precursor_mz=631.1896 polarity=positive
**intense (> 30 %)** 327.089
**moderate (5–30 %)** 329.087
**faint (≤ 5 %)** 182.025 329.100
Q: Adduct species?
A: [2M+Na]+
Q: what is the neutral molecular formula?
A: C14H16N4O2S
Q: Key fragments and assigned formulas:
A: 327.089 C14H16N4NaO2S+
Q: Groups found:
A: amide; thioether; benzene ring; morpholine
Q: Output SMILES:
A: O=C(CSc1ncn(-c2ccccc2)n1)N1CCOCC1
Q: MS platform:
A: Bruker timsTOF Pro 2
Q: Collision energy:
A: 40 eV
Q: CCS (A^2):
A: 252.7
